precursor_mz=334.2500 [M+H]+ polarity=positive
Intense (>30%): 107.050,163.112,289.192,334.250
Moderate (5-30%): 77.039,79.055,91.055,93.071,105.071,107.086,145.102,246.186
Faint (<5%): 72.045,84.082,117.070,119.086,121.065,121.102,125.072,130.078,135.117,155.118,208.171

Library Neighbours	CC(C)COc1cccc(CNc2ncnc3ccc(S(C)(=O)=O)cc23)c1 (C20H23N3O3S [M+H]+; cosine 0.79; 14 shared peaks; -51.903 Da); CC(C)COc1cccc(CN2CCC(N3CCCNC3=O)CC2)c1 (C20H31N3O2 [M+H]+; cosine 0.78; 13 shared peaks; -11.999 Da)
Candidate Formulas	C16H32FN3O3 (-0.1 ppm), C18H36ClNO2 (-2.2 ppm), C19H31N3O2 (+3.3 ppm); 10 CHNOPSFCl formulas within 10 ppm
Formula	C19H31N3O2
Fragments	289.192 C17H25N2O2+, 163.112 C11H15O+, 107.050 C7H7O+, 79.055 C6H7+, 77.039 C6H5+
Smiles	CC(C)COc1cccc(CN2CCCC(NC(=O)N(C)C)C2)c1
Instrument	Bruker timsTOF Pro 2
Collision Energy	stepped 20/40/60 eV
Ccs	194.9
